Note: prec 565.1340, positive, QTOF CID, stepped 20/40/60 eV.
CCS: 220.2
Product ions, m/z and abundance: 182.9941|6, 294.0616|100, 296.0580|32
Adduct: [2M+Na]+
Formula: C11H14ClN3O3
